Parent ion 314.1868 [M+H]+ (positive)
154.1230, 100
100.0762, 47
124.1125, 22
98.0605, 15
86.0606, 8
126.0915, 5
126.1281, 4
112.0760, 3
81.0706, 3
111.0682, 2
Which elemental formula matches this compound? C18H23N3O2
Main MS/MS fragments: 154.1230 C9H16NO+, 124.1125 C8H14N+, 100.0762 C5H10NO+, 98.0605 C5H8NO+, 86.0606 C4H8NO+
Number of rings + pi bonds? 9
Please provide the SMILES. c1ccc(-c2noc(CCN3CCOCC3CC3CC3)n2)cc1
Library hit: 3-(cyclopropylmethyl)-4-[2-(3-phenyl-1,2,4-oxadiazol-5-yl)ethyl]morpholine
Instrument: Bruker timsTOF Pro 2
Energy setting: 40 eV
CCS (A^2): 175.0
